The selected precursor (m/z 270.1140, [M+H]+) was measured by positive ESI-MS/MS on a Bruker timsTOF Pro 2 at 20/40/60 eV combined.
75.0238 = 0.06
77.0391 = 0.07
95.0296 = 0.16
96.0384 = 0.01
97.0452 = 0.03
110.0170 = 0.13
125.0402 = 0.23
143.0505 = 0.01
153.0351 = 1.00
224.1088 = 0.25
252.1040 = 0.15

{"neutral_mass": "269.1063", "formula": "C13H16FNO4", "neutral_losses": "H2O (water) to 252.1040, CH2O2 (formic acid (or H2O + CO)) to 224.1088", "diagnostic_ions": "77.0391 = phenyl", "smiles": "COc1cc(C(=O)NCC(C)(C)C(=O)O)ccc1F"}
